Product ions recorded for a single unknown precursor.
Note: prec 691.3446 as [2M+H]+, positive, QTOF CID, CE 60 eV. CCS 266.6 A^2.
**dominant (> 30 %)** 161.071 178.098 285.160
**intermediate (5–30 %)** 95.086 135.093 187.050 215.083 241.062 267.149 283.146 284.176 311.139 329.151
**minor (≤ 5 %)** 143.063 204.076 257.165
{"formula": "C18H23N3O4", "smiles": "NC(=O)N1CCc2ccc(NC(=O)C3(C(=O)O)CCCCCC3)cc21"}
